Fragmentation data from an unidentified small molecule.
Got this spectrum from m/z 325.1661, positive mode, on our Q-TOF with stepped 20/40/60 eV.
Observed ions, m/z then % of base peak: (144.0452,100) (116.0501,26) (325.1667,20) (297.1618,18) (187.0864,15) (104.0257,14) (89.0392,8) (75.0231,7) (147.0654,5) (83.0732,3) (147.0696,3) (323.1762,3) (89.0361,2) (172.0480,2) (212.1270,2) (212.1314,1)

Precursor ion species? [M+H-H2O]+. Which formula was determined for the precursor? C18H21N4O2+. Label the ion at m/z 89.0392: C7H5+. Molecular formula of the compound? C18H22N4O3. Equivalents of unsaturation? 10. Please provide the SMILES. O=C(c1ccc(-n2ccnn2)cc1)N1CCOCC1C1CCCC1O. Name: 2-{4-[4-(1H-1,2,3-triazol-1-yl)benzoyl]morpholin-3-yl}cyclopentan-1-ol.
